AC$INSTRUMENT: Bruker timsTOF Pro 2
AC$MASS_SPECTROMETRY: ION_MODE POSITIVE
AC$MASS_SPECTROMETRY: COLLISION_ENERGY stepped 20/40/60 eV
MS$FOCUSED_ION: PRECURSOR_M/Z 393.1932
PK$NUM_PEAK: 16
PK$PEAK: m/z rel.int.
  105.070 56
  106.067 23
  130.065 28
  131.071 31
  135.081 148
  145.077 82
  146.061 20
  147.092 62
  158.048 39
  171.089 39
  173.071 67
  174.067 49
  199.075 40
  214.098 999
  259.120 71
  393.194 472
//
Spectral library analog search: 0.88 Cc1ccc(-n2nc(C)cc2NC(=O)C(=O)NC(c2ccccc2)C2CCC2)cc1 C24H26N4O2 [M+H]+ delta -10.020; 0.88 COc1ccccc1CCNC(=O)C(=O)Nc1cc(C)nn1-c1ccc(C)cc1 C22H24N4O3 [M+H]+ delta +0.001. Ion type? [M+H]+. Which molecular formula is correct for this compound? C22H24N4O3. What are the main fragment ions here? 259.120 C13H15N4O2+; 214.098 C12H12N3O+; 173.071 C10H9N2O+; 145.077 C9H9N2+; 135.081 C9H11O+. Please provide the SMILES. n1c(C)cc(NC(=O)C(=O)NC(C)c2ccccc2OC)n1-c1ccc(C)cc1.
